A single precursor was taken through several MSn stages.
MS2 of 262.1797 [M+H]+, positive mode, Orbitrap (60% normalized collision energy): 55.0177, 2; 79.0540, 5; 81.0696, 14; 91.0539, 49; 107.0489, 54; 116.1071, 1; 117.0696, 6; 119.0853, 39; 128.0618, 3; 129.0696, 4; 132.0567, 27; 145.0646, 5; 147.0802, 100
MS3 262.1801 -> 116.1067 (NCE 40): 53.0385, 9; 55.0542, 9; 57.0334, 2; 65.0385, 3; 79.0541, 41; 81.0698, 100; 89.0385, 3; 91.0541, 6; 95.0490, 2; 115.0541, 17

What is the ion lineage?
C16H24NO2+ -(C10H10O)-> C6H14NO+
Give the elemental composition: C16H23NO2
Proposed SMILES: Oc1ccc2c(c1)C(NC1CCC(O)CC1)CCC2
